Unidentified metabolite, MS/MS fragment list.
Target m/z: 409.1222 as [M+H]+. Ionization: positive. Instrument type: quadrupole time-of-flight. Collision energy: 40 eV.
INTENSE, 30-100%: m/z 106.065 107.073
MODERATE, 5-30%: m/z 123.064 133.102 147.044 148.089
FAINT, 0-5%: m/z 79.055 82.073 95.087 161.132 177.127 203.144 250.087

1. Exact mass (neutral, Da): 408.1144
2. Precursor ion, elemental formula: C22H21N2O4S+
3. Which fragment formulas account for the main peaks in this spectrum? 147.044 C9H7O2+, 107.073 C7H9N+, 106.065 C7H8N+, 79.055 C6H7+
4. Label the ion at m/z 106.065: C7H8N+
5. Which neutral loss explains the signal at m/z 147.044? C13H14N2O2S
6. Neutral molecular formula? C22H20N2O4S
7. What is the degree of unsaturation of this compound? 14
8. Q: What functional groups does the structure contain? amide; aniline nitrogen; sulfonamide; benzene ring
9. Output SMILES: CN(c1ccccc1)S(=O)(=O)c1cccc(NC(=O)c2ccc3c(c2)CCO3)c1
